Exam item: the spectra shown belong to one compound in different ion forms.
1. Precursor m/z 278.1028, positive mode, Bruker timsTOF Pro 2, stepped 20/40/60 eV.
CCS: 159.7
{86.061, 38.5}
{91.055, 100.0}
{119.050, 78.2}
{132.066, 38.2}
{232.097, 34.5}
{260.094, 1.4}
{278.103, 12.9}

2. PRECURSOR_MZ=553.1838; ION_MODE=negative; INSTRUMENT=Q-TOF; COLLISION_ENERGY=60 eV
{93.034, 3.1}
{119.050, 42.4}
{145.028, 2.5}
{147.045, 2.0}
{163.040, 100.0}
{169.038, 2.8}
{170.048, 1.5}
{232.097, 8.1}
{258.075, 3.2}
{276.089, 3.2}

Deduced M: 277.0955 from 278.1028 as [M+H]+, 277.0955 from 553.1838 as [2M-H]-.
1. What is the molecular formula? C14H15NO5
2. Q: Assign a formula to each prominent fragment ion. from the [2M-H]- precursor, 276.089 C14H14NO5-, 258.075 C14H12NO4-, 232.097 C13H14NO3-, 119.050 C8H7O-, 93.034 C6H5O-
3. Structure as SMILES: O=C(O)C1COCCN1C(=O)C1Cc2ccccc2O1
